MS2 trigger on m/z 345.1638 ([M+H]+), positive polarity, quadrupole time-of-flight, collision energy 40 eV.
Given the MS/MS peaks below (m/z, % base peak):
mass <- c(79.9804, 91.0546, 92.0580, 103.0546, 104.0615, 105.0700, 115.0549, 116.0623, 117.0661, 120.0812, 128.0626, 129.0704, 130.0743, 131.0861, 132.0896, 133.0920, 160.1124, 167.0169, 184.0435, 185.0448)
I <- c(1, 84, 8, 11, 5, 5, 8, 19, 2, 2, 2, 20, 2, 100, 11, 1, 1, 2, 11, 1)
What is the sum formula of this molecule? C19H24N2O2S. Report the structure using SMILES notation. CC(c1cccc(S(N)(=O)=O)c1)N(C)Cc1ccccc1C1CC1. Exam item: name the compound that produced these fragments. 3-(1-{[(2-cyclopropylphenyl)methyl](methyl)amino}ethyl)benzene-1-sulfonamide.
